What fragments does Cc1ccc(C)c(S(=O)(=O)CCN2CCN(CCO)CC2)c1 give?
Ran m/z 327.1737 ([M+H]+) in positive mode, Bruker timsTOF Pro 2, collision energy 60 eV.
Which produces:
BIG PEAKS, 30-100% | 97.077 [C5H9N2+] 98.085 [C5H10N2+] 99.093 [C5H11N2+] 100.077 [C5H10NO+]
MID-SIZE PEAKS, 5-30% | 70.067 [C4H8N+] 82.066 [C5H8N+] 83.061 [C4H7N2+] 84.069 [C4H8N2+] 84.082 [C5H10N+] 88.077 [C4H10NO+] 91.055 [C7H7+] 105.071 [C8H9+] 111.093 [C6H11N2+] 112.100 [C6H12N2+] 125.108 [C7H13N2+] 128.095 [C6H12N2O+] 143.119 [C7H15N2O+]
SMALL PEAKS, 0-5% | 77.040 [C6H5+] 79.056 [C6H7+] 103.055 [C8H7+]
CCS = 177.3
